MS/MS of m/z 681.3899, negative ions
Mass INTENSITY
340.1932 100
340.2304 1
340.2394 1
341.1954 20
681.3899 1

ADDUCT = [2M-H]-
FORMULA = C21H27NO3
FRAGMENTS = 340.1932 C21H26NO3-
INSTRUMENT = Bruker timsTOF Pro 2
COLLISION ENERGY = 20 eV
CCS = 256.8
